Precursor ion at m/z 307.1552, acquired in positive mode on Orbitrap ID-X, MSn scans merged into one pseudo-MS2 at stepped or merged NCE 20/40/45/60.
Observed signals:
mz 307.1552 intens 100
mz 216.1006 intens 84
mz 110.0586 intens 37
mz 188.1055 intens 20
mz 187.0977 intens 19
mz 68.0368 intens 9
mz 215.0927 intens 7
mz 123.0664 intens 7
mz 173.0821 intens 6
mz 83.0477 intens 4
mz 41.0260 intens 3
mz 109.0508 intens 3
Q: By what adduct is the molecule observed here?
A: [M+H]+
Q: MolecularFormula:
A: C18H18N4O
Q: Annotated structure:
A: Nc1ncc(Cc2ccc(OCc3ccccc3)cc2)c(N)n1
